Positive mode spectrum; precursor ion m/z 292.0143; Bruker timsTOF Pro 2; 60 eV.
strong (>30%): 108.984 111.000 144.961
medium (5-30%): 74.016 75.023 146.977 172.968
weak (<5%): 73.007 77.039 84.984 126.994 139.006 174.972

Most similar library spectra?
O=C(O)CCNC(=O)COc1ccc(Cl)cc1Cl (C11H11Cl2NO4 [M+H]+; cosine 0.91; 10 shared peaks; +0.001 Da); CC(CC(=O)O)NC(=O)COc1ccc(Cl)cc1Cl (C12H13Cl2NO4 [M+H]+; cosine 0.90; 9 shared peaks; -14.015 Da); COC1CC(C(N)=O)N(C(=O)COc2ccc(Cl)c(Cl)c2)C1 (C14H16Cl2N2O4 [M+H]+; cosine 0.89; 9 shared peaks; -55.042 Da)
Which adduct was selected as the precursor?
[M+H]+
Neutral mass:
291.0065
Formulas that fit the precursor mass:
C10H3ClFN7O (-0.5 ppm), C12H6ClF4NO (-1.3 ppm), C11H11Cl2NO4 (+1.8 ppm), C6H12F2N3O2PS2 (-2.2 ppm), C9H7ClFN3O5 (+4.1 ppm); 53 CHNOPSFCl formulas within 10 ppm
Determine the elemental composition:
C11H11Cl2NO4
Give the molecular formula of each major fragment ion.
146.977 C6H5Cl2+; 144.961 C6H3Cl2+; 111.000 C6H4Cl+; 108.984 C6H2Cl+; 75.023 C6H3+; 74.016 C6H2+
Which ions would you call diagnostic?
77.039 = phenyl
Degrees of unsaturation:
6
Which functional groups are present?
carboxylic acid; amide; benzene ring; aryl chloride
Give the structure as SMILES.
CC(NC(=O)COc1ccc(Cl)cc1Cl)C(=O)O
What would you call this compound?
2-[2-(2,4-dichlorophenoxy)acetamido]propanoic acid
